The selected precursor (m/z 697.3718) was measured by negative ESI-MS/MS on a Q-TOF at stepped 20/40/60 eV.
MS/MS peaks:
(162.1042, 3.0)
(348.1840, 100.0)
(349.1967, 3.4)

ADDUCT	[2M-H]-
FORMULA	C20H23N5O
PRECURSOR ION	C40H45N10O2-
SMILES	n1[nH]c(C2CC2)nc1C1CCN(C(=O)c2cc3ccccc3n2C)CC1
